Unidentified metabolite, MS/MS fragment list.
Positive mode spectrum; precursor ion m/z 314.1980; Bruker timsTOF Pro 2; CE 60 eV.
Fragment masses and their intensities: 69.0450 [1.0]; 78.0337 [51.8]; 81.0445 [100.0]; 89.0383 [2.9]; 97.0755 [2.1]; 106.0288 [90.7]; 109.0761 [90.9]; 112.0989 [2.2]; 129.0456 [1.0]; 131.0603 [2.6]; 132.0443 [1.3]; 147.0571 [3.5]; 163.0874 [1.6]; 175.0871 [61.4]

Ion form [M+H]+; neutral M computed as 314.1980 - 1.0073 = 313.1907.
Mass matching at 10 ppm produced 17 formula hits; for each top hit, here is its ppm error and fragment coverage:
C17H23N5O +1.5 ppm, 99%
C14H24FN5O2 -2.2 ppm, 84%
C15H28N3O2P -3.8 ppm, 84%
C17H23N5O is favoured by the fragmentation data (+1.5 ppm; RDBE 9).
Reading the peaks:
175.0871 C10H11N2O+, loss of C7H13N3
109.0761 C6H9N2+, loss of C11H15N3O
106.0288 C6H4NO+, loss of C11H20N4
81.0445 C4H5N2+, loss of C13H19N3O
78.0337 C5H4N+, loss of C12H20N4O
Fragment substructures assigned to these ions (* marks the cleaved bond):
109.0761 *Cc1nccn1CC
106.0288 *C(=O)c1ccncc1
78.0337 *c1ccncc1
Spectrum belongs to 1-[(1-ethyl-1H-imidazol-2-yl)methyl]-4-(pyridine-4-carbonyl)-1,4-diazepane (C17H23N5O); structure given as CCn1ccnc1CN1CCCN(C(=O)c2ccncc2)CC1.
